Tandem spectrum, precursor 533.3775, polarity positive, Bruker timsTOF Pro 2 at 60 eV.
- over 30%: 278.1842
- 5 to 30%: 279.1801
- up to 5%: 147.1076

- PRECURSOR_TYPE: [2M+Na]+
- Neutral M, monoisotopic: 255.1947
- Write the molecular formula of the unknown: C13H25N3O2
- Product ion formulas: 278.1842 C13H25N3NaO2+
